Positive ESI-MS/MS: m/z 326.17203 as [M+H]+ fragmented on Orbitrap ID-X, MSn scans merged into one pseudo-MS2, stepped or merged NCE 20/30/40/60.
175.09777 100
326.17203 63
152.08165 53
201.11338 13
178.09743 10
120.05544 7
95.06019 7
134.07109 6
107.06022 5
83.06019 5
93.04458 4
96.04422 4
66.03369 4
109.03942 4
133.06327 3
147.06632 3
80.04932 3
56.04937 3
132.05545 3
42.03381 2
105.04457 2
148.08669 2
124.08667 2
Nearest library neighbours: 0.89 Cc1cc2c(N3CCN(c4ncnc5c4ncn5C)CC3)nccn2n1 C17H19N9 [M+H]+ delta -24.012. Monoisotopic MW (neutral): 325.1651. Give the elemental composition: C16H19N7O. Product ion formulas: 201.11338 C11H13N4+; 178.09743 C9H12N3O+; 175.09777 C9H11N4+; 152.08165 C7H10N3O+; 120.05544 C6H6N3+. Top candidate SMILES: COc1ccnc(N2CCN(c3nccn4nc(C)cc34)CC2)n1.
